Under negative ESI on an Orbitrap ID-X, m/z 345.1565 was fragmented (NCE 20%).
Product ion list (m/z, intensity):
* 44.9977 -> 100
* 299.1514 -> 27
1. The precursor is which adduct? [M+HCOO]-
2. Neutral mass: 300.1586
3. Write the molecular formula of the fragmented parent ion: C17H21N4O4-
4. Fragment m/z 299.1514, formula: C16H19N4O2-
5. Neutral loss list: CH2O2 (formic acid from the adduct) to 299.1514
6. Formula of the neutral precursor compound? C16H20N4O2
7. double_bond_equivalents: 9
8. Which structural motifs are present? amide, alcohol, pyridine, pyrazole
9. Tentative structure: Cn1cc(-c2cncc(C(=O)NC3CCC(O)CC3)c2)cn1
